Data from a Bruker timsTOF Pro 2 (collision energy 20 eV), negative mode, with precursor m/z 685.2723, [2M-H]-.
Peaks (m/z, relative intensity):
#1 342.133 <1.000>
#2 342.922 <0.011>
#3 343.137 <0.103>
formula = C17H20F3NO3
fragments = 342.133 C17H19F3NO3-
rdbe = 7
